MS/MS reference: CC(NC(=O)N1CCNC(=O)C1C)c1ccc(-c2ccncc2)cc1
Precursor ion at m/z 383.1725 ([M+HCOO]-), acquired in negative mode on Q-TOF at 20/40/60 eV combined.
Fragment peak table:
dominant (30-100%): 337.1681 [C19H21N4O2-]. intermediate (5-30%): 113.0713 [C5H9N2O-] / 154.0659 [C11H8N-] / 223.0877 [C14H11N2O-].
CCS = 201.0
